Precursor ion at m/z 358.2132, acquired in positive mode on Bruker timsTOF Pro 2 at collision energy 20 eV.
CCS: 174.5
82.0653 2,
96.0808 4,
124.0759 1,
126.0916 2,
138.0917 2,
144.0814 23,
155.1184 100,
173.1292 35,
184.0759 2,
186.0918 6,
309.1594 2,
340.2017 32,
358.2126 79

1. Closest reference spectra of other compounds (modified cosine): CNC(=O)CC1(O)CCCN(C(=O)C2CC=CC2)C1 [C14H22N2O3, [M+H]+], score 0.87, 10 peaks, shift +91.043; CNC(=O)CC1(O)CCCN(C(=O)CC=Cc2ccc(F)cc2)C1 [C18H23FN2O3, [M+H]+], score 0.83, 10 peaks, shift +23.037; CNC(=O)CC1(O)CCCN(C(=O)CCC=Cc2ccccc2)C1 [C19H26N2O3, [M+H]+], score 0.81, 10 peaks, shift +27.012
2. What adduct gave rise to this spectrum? [M+H]+
3. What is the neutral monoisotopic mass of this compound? 357.2052
4. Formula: C20H27N3O3
5. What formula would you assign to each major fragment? 340.2017 C20H26N3O2+; 173.1292 C8H17N2O2+; 155.1184 C8H15N2O+
6. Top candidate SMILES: CNC(=O)CC1(O)CCCN(C(=O)CCc2cn(C)c3ccccc23)C1
